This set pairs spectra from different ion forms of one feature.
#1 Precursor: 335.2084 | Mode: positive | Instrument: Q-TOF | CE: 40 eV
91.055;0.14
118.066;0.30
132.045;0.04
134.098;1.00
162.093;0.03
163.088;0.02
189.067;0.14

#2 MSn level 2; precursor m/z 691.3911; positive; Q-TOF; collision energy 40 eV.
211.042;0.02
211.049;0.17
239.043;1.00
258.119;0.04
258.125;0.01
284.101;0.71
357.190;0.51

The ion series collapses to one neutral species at 334.2011 from 335.2084 as [M+H]+, 334.2009 from 691.3911 as [2M+Na]+.
Q: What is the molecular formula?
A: C17H26N4O3
Q: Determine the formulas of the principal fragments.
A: from the [2M+Na]+ precursor, 357.190 C17H26N4NaO3+; 284.101 C13H15N3NaO3+; 239.043 C11H8N2NaO3+; 211.049 C10H8N2NaO2+
Q: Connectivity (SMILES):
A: CC(C)CNC(=O)NC(=O)CNC(C(=O)N(C)C)c1ccccc1
Q: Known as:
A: N,N-dimethyl-2-[(2-{[(2-methylpropyl)carbamoyl]amino}-2-oxoethyl)amino]-2-phenylacetamide
